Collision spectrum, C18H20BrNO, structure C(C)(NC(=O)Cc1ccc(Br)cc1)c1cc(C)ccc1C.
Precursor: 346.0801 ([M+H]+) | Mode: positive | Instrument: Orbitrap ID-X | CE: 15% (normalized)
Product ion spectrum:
mz: [346.0798, 240.0016, 213.9860, 133.1007, 44.0493]
intensity: [5, 6, 36, 100, 5]
assignment: ["C18H21BrNO+", "C10H11BrNO+", "C8H9BrNO+", "C10H13+", "C2H6N+"]
